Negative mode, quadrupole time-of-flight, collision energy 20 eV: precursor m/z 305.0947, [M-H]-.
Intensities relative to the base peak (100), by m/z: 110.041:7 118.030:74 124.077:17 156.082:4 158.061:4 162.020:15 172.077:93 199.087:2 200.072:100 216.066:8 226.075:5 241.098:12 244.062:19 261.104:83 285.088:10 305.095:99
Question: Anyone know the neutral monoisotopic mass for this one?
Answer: 306.1016
Question: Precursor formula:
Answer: C15H14FN2O4-
Question: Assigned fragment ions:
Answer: 285.088 C15H13N2O4-, 261.104 C14H14FN2O2-, 241.098 C14H13N2O2-, 226.075 C13H10N2O2-, 162.020 C8H4NO3-, 124.077 C7H10NO-, 118.030 C7H4NO-, 110.041 C6H5FN-
Question: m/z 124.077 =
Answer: C7H10NO-
Question: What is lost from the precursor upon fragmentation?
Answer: FH (hydrogen fluoride) to 285.088, CO2 (carbon dioxide) to 261.104
Question: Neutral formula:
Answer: C15H15FN2O4
Question: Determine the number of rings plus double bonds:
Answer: 9
Question: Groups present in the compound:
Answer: carboxylic acid, amide, benzene ring, aryl fluoride
Question: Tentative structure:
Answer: Cc1noc(C)c1C(C)C(=O)Nc1cc(C(=O)O)ccc1F
